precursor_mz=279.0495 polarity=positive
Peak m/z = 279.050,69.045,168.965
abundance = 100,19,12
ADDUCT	[M+H]+
NEUTRAL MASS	278.0419
FORMULA	C13H15BrN2
NAME	Heme Oxygenase-1-IN-1
SMILES	c1nccn1CCCCc1ccc(Br)cc1
INSTRUMENT	Orbitrap ID-X
COLLISION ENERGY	20% (normalized)
